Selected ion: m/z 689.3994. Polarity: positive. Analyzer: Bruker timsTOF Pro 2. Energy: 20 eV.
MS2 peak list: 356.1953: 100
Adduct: [2M+Na]+
Formula: C18H27N3O3
Precursor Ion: C36H54N6NaO6+
Fragments: 356.1953 C18H27N3NaO3+
